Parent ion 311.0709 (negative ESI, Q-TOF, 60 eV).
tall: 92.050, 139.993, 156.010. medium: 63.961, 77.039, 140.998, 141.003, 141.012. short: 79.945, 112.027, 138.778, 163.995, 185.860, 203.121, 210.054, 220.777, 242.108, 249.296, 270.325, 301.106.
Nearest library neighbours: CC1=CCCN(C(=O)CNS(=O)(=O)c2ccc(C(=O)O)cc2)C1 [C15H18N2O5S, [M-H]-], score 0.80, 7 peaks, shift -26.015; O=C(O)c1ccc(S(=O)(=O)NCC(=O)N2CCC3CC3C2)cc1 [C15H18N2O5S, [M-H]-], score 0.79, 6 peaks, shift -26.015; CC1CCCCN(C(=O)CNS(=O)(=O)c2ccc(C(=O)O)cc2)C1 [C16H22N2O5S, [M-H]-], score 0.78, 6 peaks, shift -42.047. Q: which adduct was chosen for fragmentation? [M-H]-. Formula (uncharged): C13H16N2O5S. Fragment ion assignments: 139.993 C6H4O2S-; 92.050 C6H6N-; 77.039 C6H5-. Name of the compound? 4-({[cyclopropyl(methyl)carbamoyl]methyl}sulfamoyl)benzoic acid. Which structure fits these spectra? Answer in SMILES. CN(C(=O)CNS(=O)(=O)c1ccc(C(=O)O)cc1)C1CC1.
